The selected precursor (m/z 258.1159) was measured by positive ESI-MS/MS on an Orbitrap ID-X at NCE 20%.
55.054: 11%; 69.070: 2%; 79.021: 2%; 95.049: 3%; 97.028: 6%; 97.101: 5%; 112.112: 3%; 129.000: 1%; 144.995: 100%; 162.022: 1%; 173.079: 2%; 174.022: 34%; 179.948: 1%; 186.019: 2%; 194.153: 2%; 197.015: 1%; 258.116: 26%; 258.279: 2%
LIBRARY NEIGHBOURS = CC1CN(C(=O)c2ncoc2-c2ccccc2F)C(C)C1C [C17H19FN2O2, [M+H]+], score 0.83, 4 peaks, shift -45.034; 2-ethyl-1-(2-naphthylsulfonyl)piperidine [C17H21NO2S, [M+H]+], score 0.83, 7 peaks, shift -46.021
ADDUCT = [M+H]+
FORMULA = C12H19NO3S
FRAGMENTS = 174.022 C6H8NO3S+, 144.995 C5H5O3S+, 97.101 C7H13+, 55.054 C4H7+
SMILES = C1(CC)(CC)CN(S(=O)(=O)c2ccc(C)o2)C1
